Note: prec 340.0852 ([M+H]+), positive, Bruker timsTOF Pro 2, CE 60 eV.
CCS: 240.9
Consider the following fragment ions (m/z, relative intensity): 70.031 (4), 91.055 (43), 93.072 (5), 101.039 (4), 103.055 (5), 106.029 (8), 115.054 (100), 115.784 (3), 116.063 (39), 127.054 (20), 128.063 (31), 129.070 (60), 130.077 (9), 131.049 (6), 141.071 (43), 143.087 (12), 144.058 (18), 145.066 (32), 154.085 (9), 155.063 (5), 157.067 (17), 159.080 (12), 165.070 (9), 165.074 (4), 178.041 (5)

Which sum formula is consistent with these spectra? C15H17NO6S. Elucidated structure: Cc1cc(S(=O)(=O)NCc2cccc(OCC(=O)O)c2)c(C)o1.
